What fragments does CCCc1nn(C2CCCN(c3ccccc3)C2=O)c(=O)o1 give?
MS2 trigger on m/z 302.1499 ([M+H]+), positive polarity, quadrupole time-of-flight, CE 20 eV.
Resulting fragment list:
(70.0658,2) (C4H8N+)
(145.0893,12) (C10H11N+)
(146.0966,13) (C10H12N+)
(161.1083,8)
(171.0924,3)
(173.0843,5) (C11H11NO+)
(173.1082,3)
(187.0875,12)
(188.1192,3) (C11H14N3+)
(189.1029,15)
(213.1393,2)
(215.0819,11) (C12H11N2O2+)
(258.1605,47) (C15H20N3O+)
(302.1509,100) (C16H20N3O3+)
Ion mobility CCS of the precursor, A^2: 169.7
